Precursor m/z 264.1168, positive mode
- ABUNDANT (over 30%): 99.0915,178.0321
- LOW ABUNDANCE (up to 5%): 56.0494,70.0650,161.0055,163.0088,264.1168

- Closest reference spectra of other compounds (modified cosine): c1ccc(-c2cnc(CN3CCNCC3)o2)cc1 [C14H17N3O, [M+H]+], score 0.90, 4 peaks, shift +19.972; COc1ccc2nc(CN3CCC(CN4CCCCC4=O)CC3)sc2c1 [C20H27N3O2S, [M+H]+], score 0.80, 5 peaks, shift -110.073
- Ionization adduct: [M+H]+
- What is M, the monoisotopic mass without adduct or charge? 263.1092
- what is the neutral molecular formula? C13H17N3OS
- Key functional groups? methoxy; secondary amine; tertiary amine; benzene ring; piperazine; thiazole
- Structure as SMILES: COc1ccc2nc(CN3CCNCC3)sc2c1
- Instrument: Orbitrap ID-X
- Collision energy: 30% (normalized)
